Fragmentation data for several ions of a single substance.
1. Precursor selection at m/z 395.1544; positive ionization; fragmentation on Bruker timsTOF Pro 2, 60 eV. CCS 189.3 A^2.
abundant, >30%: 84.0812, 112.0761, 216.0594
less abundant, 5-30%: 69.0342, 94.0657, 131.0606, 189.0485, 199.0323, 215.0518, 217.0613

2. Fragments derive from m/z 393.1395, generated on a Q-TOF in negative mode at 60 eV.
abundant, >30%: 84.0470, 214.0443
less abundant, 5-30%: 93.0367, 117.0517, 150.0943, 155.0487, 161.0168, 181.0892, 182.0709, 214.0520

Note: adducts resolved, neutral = 394.1471 from 395.1544 as [M+H]+; 394.1468 from 393.1395 as [M-H]-.
1. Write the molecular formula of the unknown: C21H22N4O2S
2. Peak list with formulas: from the [M-H]- precursor, 214.0443 C11H8N3S-, 155.0487 C11H7O-, 84.0470 C4H6NO-
3. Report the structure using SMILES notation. O=C(Nc1ccc(-c2cn3ccsc3n2)cc1)C1CCN(C(=O)C2CC2)CC1
